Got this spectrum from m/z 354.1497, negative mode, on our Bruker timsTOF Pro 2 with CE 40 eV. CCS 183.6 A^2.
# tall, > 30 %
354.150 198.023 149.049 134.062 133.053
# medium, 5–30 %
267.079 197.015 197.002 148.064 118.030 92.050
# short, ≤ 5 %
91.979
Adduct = [M-H]-
Formula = C16H25N3O4S
Rdbe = 6
Smiles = CC(=O)Nc1ccc(S(=O)(=O)NCC(C)(C)N2CCOCC2)cc1
Name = N-(4-{[2-methyl-2-(morpholin-4-yl)propyl]sulfamoyl}phenyl)acetamide
